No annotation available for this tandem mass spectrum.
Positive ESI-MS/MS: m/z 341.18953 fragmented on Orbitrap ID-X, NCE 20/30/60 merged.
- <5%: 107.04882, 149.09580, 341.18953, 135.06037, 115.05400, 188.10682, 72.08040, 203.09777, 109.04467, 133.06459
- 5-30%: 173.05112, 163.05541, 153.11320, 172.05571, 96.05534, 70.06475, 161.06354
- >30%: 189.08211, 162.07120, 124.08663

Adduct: [M+H]+
Neutral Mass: 340.1812
Precursor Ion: C18H22FN6+
Diagnostic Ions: 109.04467 = fluorobenzyl
Formula: C18H21FN6
Smiles: CCn1nc(C)c(CN2CCc3[nH]cnc3C2c2ccc(F)cc2)n1
